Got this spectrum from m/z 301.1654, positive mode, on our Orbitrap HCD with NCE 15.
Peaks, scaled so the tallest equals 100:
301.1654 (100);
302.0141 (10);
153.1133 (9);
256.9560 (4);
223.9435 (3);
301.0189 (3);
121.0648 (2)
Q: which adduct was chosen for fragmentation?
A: [M+H]+
Q: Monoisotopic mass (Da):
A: 300.1586
Q: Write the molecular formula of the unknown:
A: C16H20N4O2
Q: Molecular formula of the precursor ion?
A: C16H21N4O2+
Q: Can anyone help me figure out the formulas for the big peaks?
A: 153.1133 C7H13N4+
Q: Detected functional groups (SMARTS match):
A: amide, methoxy, benzene ring, pyrimidine
Q: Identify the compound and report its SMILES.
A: COc1ccc(CC(=O)NCc2ccnc(N(C)C)n2)cc1
